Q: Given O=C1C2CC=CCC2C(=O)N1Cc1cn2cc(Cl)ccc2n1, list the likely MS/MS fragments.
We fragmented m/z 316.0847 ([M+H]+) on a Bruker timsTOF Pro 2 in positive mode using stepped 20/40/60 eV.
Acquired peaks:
strong (>30%): 139.0065 165.0223 316.0855
medium (5-30%): 111.9953 262.0385
CCS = 171.0
